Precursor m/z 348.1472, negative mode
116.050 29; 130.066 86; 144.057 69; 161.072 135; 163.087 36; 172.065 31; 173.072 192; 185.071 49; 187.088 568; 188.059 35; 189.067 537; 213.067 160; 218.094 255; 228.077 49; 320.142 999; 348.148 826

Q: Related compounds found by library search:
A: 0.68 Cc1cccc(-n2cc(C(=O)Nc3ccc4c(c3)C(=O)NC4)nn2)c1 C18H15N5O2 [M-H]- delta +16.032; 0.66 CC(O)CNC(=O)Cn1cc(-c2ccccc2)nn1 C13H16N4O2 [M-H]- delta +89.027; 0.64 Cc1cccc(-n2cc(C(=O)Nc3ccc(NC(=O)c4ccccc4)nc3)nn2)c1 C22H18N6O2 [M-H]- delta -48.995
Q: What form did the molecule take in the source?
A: [M-H]-
Q: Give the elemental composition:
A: C19H19N5O2
Q: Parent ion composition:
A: C19H18N5O2-
Q: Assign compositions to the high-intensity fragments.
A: 189.067 C10H9N2O2-, 187.088 C11H11N2O-, 173.072 C10H9N2O-
Q: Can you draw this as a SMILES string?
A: O=C(CNC(=O)Cn1cc(-c2ccccc2)nn1)NCc1ccccc1
Q: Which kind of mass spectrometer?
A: Bruker timsTOF Pro 2
Q: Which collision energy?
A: 20 eV
Q: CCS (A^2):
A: 187.5
